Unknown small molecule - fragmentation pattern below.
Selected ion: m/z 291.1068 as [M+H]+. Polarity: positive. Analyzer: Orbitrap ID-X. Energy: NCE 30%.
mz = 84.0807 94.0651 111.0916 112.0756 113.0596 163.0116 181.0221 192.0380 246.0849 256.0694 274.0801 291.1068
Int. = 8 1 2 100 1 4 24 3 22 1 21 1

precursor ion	C11H14F3N4O2+
neutral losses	H3N (ammonia) to 274.0801, CH3NO (formamide (or NH3 + CO)) to 246.0849
diagnostic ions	84.0807 = tetrahydropyridinium (piperidine type)
formula	C11H13F3N4O2
smiles	NC(=O)C1CCCN(C(=O)c2cc(C(F)(F)F)[nH]n2)C1
name	1-[3-(trifluoromethyl)-1H-pyrazole-5-carbonyl]piperidine-3-carboxamide
